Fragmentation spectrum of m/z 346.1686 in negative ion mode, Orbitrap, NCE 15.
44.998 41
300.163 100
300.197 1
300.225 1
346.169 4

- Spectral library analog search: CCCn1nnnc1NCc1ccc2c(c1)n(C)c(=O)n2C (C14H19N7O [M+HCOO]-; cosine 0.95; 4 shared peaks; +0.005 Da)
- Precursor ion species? [M+HCOO]-
- Exact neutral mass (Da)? 301.1712
- Which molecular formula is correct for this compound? C15H27NO3S
- What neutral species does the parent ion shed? CH2O2 (formic acid from the adduct) to 300.163
- Can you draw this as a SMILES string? C1CC(CCCC)CCC1C(=O)NC1CCS(=O)(=O)C1
